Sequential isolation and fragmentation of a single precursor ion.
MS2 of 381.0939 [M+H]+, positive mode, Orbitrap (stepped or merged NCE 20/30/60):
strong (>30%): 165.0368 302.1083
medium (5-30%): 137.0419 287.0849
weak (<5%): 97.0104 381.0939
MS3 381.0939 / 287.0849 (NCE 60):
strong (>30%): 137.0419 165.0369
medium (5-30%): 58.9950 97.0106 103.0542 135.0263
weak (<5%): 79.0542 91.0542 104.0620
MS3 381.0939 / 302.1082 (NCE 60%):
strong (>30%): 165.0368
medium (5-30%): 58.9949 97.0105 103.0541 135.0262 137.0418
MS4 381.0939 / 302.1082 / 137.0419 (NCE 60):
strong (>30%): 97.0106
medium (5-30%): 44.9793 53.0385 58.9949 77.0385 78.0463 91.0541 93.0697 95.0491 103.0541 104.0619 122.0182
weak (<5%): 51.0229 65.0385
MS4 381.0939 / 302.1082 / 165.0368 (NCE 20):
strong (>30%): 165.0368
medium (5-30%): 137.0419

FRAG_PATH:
C17H21N2O4S2+, minus C2H6O2S gives C15H15N2O2S+
C17H21N2O4S2+, minus CH3O2S gives C16H18N2O2S+, minus C8H9N2O2 gives C8H9S+
C17H21N2O4S2+, minus CH3O2S gives C16H18N2O2S+, minus C7H9N2O gives C9H9OS+
FORMULA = C17H20N2O4S2
SMILES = COc1ccc(NC(=O)c2csc3c2CCCC3)cc1NS(C)(=O)=O
